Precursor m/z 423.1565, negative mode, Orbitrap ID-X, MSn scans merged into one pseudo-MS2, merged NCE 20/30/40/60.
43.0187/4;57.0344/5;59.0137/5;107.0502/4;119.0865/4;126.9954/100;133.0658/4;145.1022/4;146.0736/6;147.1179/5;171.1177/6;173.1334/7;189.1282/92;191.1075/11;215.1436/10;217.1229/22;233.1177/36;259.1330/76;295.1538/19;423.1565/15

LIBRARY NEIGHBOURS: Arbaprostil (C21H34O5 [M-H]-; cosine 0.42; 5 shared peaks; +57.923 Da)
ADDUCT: [M-H]-
FORMULA: C22H29ClO6
PRECURSOR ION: C22H28ClO6-
FRAGMENTS: 295.1538 C16H23O5-, 259.1330 C16H19O3-, 233.1177 C14H17O3-, 217.1229 C14H17O2-, 215.1436 C15H19O-, 191.1075 C12H15O2-, 189.1282 C13H17O-, 126.9954 C6H4ClO-
DIAGNOSTIC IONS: 59.0137 = acetate or sugar cross-ring ion
GROUPS: carboxylic acid, alcohol, benzene ring, aryl chloride
SMILES: O=C(O)CCCC=CCC1C(O)CC(O)C1C=CC(O)COc1cccc(Cl)c1
NAME: cloprostenol
